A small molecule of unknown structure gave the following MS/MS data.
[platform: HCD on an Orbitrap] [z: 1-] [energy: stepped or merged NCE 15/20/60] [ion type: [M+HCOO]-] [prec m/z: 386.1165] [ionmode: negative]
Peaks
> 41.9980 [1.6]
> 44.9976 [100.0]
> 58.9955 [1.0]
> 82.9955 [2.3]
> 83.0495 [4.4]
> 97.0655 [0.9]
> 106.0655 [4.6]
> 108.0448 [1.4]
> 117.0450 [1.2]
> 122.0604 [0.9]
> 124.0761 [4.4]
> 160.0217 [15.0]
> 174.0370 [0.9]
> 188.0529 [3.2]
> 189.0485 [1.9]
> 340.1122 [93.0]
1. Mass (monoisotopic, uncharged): 341.1198
2. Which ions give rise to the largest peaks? 340.1122 C18H18N3O2S-; 160.0217 C9H6NS-; 124.0761 C7H10NO-; 106.0655 C7H8N-
3. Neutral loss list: CH2O2 (formic acid from the adduct) to 340.1122
4. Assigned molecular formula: C18H19N3O2S
5. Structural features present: amide, pyridine, thiophene
6. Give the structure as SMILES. Cc1noc(C)c1CCC(=O)NCc1cccnc1-c1cccs1
